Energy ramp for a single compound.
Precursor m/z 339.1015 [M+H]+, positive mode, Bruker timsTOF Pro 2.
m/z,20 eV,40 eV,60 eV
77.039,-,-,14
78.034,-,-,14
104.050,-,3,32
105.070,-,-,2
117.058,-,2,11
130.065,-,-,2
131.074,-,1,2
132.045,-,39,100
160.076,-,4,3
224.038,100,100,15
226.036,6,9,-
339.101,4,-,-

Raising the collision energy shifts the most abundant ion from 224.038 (C10H10NO3S+) to 132.045 (C8H6NO+).
1. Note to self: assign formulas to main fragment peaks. 224.038 C10H10NO3S+; 132.045 C8H6NO+; 117.058 C8H7N+; 104.050 C7H6N+; 78.034 C5H4N+; 77.039 C6H5+
2. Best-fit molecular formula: C15H18N2O5S
3. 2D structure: O=C(O)C1CCCN1C(=O)c1ccc(N2CCCS2(=O)=O)cc1
4. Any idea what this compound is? (2R)-1-[4-(1,1-dioxo-1lambda6,2-thiazolidin-2-yl)benzoyl]pyrrolidine-2-carboxylic acid
